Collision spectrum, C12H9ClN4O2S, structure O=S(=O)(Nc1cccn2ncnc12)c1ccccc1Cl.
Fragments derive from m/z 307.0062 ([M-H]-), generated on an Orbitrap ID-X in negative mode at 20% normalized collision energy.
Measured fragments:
high: 307.0061 [C12H8ClN4O2S-]. mid: 271.0292 [C12H7N4O2S-].
